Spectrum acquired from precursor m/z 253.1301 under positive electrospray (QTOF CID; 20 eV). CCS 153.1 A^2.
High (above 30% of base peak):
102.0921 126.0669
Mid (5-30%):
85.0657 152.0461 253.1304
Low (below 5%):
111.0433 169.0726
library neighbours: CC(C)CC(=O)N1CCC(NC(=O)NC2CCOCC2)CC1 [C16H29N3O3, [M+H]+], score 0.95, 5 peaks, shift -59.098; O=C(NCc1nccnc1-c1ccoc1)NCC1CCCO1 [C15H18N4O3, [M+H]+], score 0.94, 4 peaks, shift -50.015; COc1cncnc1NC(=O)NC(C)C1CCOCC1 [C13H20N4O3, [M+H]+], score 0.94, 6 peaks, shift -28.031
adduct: [M+H]+
neutral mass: 252.1222
formula: C11H16N4O3
smiles: COc1cncnc1NC(=O)NCC1CCCO1
